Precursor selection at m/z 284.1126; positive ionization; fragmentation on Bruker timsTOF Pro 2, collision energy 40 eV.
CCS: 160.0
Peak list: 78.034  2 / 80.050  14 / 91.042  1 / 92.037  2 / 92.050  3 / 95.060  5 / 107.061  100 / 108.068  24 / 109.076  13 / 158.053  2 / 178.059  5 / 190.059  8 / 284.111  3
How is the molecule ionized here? [M+H]+. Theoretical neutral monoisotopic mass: 283.1045. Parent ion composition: C12H13F3N5+. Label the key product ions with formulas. 190.059 C7H7F3N3+, 178.059 C6H7F3N3+, 109.076 C6H9N2+, 107.061 C6H7N2+, 95.060 C5H7N2+, 80.050 C5H6N+. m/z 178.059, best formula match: C6H7F3N3+. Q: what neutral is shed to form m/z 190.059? C5H6N2. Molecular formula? C12H12F3N5. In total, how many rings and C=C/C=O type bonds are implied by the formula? 8. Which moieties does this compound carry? aniline nitrogen; pyridine; pyrimidine; trifluoromethyl. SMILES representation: CN(Cc1ccc(N)nc1)c1nccc(C(F)(F)F)n1.
